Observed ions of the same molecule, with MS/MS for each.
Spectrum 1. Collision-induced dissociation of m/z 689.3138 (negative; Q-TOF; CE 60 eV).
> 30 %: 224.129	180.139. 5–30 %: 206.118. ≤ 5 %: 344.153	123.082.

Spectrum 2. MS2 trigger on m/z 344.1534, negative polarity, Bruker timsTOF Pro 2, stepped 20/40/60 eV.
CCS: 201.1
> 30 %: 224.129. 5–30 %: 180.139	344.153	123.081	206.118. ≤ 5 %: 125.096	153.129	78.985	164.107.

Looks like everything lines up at 345.1605 from 689.3138 as [2M-H]-; 345.1607 from 344.1534 as [M-H]- neutral.
FORMULA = C16H27NO5S
FRAGMENTS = from the [M-H]- precursor, 224.129 C12H18NO3-, 206.118 C12H16NO2-, 180.139 C11H18NO-, 123.081 C8H11O-
SMILES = C(C(=O)N(C(C)CS(C)(=O)=O)C1CC1)C1(CC(=O)O)CCCC1
NAME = 2-(1-{[cyclopropyl(1-methanesulfonylpropan-2-yl)carbamoyl]methyl}cyclopentyl)acetic acid
